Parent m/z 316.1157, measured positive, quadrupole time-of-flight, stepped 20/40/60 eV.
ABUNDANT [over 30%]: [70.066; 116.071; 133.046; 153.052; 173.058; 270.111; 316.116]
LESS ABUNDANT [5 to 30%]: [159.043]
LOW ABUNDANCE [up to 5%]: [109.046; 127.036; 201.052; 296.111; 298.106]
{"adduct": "[M+H]+", "neutral_losses": "CH2O2 (formic acid (or H2O + CO)) to 270.111", "formula": "C15H16F3NO3", "rdbe": "7", "groups": "carboxylic acid; amide; benzene ring; pyrrolidine; trifluoromethyl", "smiles": "O=C(O)C1CCCN1C(=O)CCc1ccc(C(F)(F)F)cc1"}
